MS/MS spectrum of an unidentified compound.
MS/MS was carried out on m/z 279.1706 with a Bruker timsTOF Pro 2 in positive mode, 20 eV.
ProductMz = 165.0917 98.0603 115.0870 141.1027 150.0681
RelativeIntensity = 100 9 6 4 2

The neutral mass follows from [M+H]+ as 279.1706 - 1.0073 = 278.1633 Da.
Tolerance 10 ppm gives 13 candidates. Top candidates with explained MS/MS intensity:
C15H22N2O3 +1.0 ppm, 100%
C10H23ClN6O +4.1 ppm, 100%
C9H23N6O2P +4.7 ppm, 100%
C8H19FN8O2 +6.6 ppm, 100%
Tie-break: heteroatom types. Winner C15H22N2O3 (+1.0 ppm, RDBE 6); runner-up C10H23ClN6O needs more element kinds.
The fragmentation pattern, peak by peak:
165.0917 C10H13O2+, loss of C5H10N2O
141.1027 C7H13N2O+, loss of C8H10O2
115.0870 C5H11N2O+, loss of C10H12O2
98.0603 C5H8NO+, loss of C10H15NO2
Product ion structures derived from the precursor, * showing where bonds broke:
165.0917 *C(C)c1ccc(OC)c(OC)c1
141.1027 *C(C)NC(=O)N1CCCC1
115.0870 *NC(=O)N1CCCC1
98.0603 *C(=O)N1CCCC1
The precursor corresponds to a C15H22N2O3 species with structure COc1ccc(C(C)NC(=O)N2CCCC2)cc1OC.
